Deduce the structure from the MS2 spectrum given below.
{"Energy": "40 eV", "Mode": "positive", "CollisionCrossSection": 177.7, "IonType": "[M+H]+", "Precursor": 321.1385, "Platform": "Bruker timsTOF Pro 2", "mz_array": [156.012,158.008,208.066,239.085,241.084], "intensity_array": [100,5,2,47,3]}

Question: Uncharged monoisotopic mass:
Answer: 320.1307
Question: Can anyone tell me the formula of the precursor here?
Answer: C15H21N4O2S+
Question: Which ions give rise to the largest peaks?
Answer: 239.085 C11H15N2O2S+, 156.012 C6H6NO2S+
Question: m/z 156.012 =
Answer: C6H6NO2S+
Question: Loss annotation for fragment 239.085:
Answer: C4H6N2
Question: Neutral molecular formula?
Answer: C15H20N4O2S
Question: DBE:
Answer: 8
Question: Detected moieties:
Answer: amide; methoxy; pyrrolidine; pyrazole; thiazole
Question: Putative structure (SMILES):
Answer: COCc1nc(C(=O)N2CCCC2Cn2cc(C)cn2)cs1
